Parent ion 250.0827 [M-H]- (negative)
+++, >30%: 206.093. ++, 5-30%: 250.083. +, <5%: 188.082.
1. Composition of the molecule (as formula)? C11H13N3O4
2. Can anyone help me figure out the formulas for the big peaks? 206.093 C10H12N3O2-
3. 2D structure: CC(C)(NC(=O)c1ccc(C(=O)O)cn1)C(N)=O
4. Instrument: Orbitrap ID-X
5. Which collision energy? NCE 20
